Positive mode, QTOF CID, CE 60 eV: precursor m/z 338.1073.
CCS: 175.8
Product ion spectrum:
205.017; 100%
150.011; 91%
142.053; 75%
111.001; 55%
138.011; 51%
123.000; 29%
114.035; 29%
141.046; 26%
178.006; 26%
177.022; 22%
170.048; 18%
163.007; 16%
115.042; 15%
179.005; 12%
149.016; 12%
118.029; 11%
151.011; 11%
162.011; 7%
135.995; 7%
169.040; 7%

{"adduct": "[M+H]+", "formula": "C16H17ClFN3O2", "smiles": "O=C(c1cnn(-c2ccccc2Cl)c1)N1CCCOC(CF)C1"}
